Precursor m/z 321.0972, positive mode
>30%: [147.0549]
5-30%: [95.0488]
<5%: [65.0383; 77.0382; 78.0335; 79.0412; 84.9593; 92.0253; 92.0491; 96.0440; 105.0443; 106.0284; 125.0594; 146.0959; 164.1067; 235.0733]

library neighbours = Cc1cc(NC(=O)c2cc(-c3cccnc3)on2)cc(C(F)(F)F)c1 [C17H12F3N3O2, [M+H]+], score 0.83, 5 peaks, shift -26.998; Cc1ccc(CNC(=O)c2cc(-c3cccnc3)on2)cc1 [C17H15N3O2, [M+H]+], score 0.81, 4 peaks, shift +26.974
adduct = [M+H]+
candidate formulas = C8H18ClFN4O6 (+0.1 ppm), C8H22FN4O2PS2 (-2.1 ppm), C17H12N4O3 (-3.2 ppm), C11H17ClN4O5 (+3.7 ppm), C10H17F4N2O3P (-4.3 ppm); 37 CHNOPSFCl formulas within 5 ppm
formula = C17H12N4O3
smiles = COc1ccc(-c2noc(-c3cc(-c4cccnc4)on3)n2)cc1
instrument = Orbitrap ID-X
collision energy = NCE 60%
